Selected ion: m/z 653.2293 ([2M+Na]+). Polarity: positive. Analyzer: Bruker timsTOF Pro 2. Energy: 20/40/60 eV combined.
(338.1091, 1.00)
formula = C14H16F3N3O2
